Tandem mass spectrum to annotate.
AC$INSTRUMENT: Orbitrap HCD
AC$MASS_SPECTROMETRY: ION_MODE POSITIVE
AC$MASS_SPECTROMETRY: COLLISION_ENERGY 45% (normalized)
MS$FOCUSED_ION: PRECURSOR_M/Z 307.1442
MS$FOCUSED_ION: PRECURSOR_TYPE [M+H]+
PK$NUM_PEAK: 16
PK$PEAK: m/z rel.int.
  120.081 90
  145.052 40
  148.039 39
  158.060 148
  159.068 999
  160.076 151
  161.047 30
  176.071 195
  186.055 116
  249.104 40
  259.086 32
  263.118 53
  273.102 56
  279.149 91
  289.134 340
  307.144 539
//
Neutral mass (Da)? 306.1368
Which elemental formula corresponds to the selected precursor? C19H19N2O2+
Exercise: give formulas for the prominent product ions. 289.134 C19H17N2O+; 186.055 C11H8NO2+; 160.076 C10H10NO+; 159.068 C10H9NO+; 158.060 C10H8NO+
Assign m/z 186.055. C11H8NO2+
Which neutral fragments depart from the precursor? H2O (water) to 289.134
Candidate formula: C19H18N2O2
How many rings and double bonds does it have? 12
Identify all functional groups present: amide; methoxy; benzene ring; pyridine
Known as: N-(2-ethylphenyl)-6-methoxyquinoline-4-carboxamide
In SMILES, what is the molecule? CCc1ccccc1NC(=O)c1ccnc2ccc(OC)cc12
